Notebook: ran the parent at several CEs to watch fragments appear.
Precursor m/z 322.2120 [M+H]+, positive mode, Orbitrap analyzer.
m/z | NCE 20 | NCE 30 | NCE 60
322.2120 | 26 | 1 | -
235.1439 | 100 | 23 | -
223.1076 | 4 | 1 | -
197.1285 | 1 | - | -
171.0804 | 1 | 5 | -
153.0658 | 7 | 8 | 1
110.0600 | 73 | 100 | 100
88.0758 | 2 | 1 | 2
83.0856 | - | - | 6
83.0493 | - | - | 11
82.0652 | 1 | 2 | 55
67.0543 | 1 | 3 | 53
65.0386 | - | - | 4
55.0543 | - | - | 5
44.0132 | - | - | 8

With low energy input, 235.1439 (C13H19N2O2+) is the prominent product ion; with high energy input, 110.0600 (C6H8NO+) is.
Peak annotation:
235.1439 C13H19N2O2+, 110.0600 C6H8NO+, 83.0493 C5H7O+, 82.0652 C5H8N+, 67.0543 C5H7+
What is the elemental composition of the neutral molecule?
C17H27N3O3
SMILES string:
O=C(NCC(c1ccco1)N1CCOCC1)NC1CCCCC1
